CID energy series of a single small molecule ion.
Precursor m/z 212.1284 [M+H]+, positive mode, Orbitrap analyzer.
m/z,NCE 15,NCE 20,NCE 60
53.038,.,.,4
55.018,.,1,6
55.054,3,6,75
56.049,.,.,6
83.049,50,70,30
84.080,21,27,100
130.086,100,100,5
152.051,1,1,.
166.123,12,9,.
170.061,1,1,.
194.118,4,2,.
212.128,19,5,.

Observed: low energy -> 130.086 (C6H12NO2+) base peak; high energy -> 84.080 (C5H10N+) base peak.
- Which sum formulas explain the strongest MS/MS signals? 166.123 C10H16NO+; 130.086 C6H12NO2+; 84.080 C5H10N+; 83.049 C5H7O+; 55.054 C4H7+
- What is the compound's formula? C11H17NO3
- Propose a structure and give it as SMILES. O=C(C1CC1C)N1CCCCC1C(=O)O
